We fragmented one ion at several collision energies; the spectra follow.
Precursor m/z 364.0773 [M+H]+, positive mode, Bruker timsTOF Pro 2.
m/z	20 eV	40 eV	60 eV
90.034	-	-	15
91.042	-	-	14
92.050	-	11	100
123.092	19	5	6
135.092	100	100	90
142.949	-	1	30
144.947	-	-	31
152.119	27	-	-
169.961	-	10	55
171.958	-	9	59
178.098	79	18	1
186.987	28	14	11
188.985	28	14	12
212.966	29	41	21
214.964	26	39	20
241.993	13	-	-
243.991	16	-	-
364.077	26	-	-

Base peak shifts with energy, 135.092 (C8H11N2+) first, then 92.050 (C6H6N+) at the top of the ramp.
fragments: 241.993 C8H9BrN3O+; 212.966 C7H6BrN2O+; 186.987 C6H8BrN2+; 178.098 C9H12N3O+; 169.961 C6H5BrN+; 152.119 C8H14N3+; 135.092 C8H11N2+; 123.092 C7H11N2+
formula: C15H18BrN5O
smiles: c1(C)nc(NC(=O)NCc2cccnc2N(C)C)ccc1Br
